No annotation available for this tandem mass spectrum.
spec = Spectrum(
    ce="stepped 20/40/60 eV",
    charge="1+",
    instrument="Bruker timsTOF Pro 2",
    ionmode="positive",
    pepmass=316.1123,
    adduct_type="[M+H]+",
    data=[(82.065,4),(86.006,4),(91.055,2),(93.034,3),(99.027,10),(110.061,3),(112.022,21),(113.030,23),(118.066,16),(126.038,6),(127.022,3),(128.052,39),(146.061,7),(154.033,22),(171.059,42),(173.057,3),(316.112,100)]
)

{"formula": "C16H17N3O2S", "name": "N-(2-oxo-1,2,3,4-tetrahydroquinolin-3-yl)-4-(propan-2-yl)-1,3-thiazole-5-carboxamide", "smiles": "CC(C)c1ncsc1C(=O)NC1Cc2ccccc2NC1=O"}
